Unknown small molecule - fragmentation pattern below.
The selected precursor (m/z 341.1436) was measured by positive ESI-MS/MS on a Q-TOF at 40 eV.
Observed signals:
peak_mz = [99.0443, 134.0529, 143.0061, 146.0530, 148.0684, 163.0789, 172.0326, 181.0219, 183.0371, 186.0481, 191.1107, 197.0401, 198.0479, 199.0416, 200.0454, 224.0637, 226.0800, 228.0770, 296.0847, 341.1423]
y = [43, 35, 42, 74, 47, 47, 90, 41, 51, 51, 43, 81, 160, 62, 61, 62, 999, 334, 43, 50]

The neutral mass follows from [M+H]+ as 341.1436 - 1.0073 = 340.1363 Da.
Accurate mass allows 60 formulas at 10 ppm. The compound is C17H22ClFN2O2 (+2.8 ppm, 7 rings plus double bonds).
Reading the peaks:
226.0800 C12H14ClFN+, loss of C5H9NO2
224.0637 C12H12ClFN+, loss of C5H11NO2
198.0479 C10H10ClFN+, loss of C7H13NO2
172.0326 C8H8ClFN+, loss of C9H15NO2
146.0530 C10H7F+, loss of C7H16ClN2O2
Candidate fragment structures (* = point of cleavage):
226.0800 *C1CCN(CC)C1c1ccc(Cl)c(F)c1
224.0637 *C1CCN(CC)C1c1ccc(Cl)c(F)c1
Compound: CCN1CCC(NC(=O)C2CCOC2)C1c1ccc(Cl)c(F)c1; Formula: C17H22ClFN2O2
